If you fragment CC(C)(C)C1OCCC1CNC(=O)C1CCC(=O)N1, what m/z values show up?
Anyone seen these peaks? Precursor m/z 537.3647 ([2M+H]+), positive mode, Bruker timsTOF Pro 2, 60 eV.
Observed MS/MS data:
81.069 : 7 <C6H9+>
84.044 : 100 <C4H6NO+>
96.046 : 7 <C5H6NO+>
97.101 : 14 <C7H13+>
113.071 : 10 <C5H9N2O+>
123.118 : 20 <C9H15+>
129.067 : 10 <C5H9N2O2+>
141.066 : 42 <C6H9N2O2+>
